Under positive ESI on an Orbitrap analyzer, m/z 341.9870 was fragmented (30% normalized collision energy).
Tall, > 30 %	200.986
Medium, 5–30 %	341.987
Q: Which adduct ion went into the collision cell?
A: [M+H]+
Q: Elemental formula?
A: C13H9Cl2N3O2S
Q: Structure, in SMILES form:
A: O=S(=O)(Nc1nc2cc(Cl)c(Cl)cc2[nH]1)c1ccccc1
Q: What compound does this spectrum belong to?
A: N-(5,6-dichloro-1H-benzimidazol-2-yl)benzenesulfonamide
